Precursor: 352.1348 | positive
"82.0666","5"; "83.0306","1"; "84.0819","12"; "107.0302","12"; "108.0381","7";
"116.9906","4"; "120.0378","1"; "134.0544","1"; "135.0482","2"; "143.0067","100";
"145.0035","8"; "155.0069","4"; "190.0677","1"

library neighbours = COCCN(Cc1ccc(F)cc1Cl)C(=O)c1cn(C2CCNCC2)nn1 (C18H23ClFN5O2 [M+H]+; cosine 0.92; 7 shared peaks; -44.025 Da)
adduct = [M+H]+
candidate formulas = C13H20ClF2N5O2 (+0.5 ppm), C19H20F3NS (+1.9 ppm), C16H19ClFN5O (+3.7 ppm), C19H17F4NO (+8.2 ppm); 74 CHNOPSFCl formulas within 10 ppm
formula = C16H19ClFN5O
rdbe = 9
name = N-[(2-chloro-4-fluorophenyl)methyl]-N-methyl-1-(piperidin-4-yl)-1H-1,2,3-triazole-4-carboxamide
smiles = CN(Cc1ccc(F)cc1Cl)C(=O)c1cn(C2CCNCC2)nn1
instrument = Bruker timsTOF Pro 2
collision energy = 60 eV
ccs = 180.9
